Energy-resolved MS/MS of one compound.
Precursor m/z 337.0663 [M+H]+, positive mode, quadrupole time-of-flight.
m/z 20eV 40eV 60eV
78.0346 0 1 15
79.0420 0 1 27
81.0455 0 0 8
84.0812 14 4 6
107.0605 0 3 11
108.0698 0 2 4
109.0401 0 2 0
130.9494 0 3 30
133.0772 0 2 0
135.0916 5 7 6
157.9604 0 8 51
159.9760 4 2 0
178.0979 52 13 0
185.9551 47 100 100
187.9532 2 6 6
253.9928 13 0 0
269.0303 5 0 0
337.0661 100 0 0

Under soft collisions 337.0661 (C14H18BrN4O+) leads; under hard collisions 185.9551 (C6H5BrNO+) leads.
Q: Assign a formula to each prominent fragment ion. 185.9551 C6H5BrNO+, 178.0979 C9H12N3O+, 157.9604 C5H5BrN+, 107.0605 C6H7N2+, 84.0812 C5H10N+, 79.0420 C5H5N+, 78.0346 C5H4N+
Formula: C14H17BrN4O
What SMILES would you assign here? Cn1cc(Br)cc1C(=O)N1CCCCC1c1ncc[nH]1
